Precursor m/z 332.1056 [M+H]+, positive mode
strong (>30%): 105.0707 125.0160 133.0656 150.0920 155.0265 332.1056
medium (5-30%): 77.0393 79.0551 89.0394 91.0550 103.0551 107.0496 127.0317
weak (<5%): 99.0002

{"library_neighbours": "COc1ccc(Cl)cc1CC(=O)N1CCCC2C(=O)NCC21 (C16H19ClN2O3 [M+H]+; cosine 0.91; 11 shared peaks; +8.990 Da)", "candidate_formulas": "C18H18ClNO3 (+2.4 ppm), C12H18F4NO3P (+6.9 ppm), C12H16F2N5O2P (-8.0 ppm), C14H14FN7S (-9.7 ppm), C7H13F4N9S (+9.8 ppm); 70 CHNOPSFCl formulas within 10 ppm", "formula": "C18H18ClNO3", "fragments": "155.0265 C8H8ClO+, 150.0920 C9H12NO+, 133.0656 C9H9O+, 125.0160 C7H6Cl+, 105.0707 C8H9+", "rdbe": "10", "groups": "amide; methoxy; benzene ring; aryl chloride", "smiles": "O(C)c1ccc(Cl)cc1CC(=O)NC1COc2ccccc2C1", "name": "2-(5-chloro-2-methoxyphenyl)-N-(3,4-dihydro-2H-1-benzopyran-3-yl)acetamide", "instrument": "Bruker timsTOF Pro 2", "collision_energy": "20/40/60 eV combined", "ccs": "177.4"}
